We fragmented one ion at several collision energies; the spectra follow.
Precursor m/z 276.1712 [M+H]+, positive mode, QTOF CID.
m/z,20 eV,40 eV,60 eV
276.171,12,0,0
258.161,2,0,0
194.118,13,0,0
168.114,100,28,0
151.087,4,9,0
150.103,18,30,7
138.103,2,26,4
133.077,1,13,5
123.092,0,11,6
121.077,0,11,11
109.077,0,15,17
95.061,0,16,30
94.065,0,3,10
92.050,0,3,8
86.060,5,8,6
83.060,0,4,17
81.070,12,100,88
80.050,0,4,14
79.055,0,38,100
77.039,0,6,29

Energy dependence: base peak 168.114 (C8H14N3O+) at low CE -> 79.055 (C6H7+) at high CE.
{"fragments": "194.118 C11H16NO2+; 168.114 C8H14N3O+; 150.103 C8H12N3+; 138.103 C7H12N3+; 133.077 C8H9N2+; 123.092 C7H11N2+; 121.077 C7H9N2+; 109.077 C6H9N2+", "formula": "C15H21N3O2", "smiles": "Cn1cc(C2OCCC2NC(=O)C2CC=CCC2)cn1"}
